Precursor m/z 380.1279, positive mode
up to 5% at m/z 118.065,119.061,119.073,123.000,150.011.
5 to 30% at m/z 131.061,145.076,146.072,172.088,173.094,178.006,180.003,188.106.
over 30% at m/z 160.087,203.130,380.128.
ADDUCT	[M+H]+
NEUTRAL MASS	379.1200
FORMULA	C20H18ClN5O
SMILES	CC(c1ccc(-n2cncn2)cc1)N(C)C(=O)c1cc2cc(Cl)ccc2[nH]1
INSTRUMENT	Bruker timsTOF Pro 2
COLLISION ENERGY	stepped 20/40/60 eV
CCS	205.7
